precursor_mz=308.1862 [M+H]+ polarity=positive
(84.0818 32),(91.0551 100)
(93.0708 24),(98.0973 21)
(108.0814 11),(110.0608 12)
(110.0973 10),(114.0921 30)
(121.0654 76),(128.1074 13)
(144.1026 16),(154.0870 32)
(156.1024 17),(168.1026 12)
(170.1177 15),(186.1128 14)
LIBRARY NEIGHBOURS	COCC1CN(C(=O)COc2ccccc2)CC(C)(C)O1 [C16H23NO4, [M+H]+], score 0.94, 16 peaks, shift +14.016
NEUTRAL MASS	307.1784
CANDIDATE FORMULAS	C10H25N7O2S (-0.4 ppm), C17H25NO4 (+1.8 ppm), C14H26FNO5 (-1.9 ppm), C11H26N5O3P (+5.2 ppm), C18H26FNS (+6.3 ppm); 16 CHNOPSFCl formulas within 10 ppm
FORMULA	C17H25NO4
FRAGMENTS	154.0870 C8H12NO2+; 121.0654 C8H9O+; 91.0551 C7H7+
GROUPS	amide; methoxy; benzene ring; morpholine
SMILES	COCC1CN(C(=O)COc2cccc(C)c2)CC(C)(C)O1
INSTRUMENT	Bruker timsTOF Pro 2
COLLISION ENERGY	40 eV
CCS	179.9
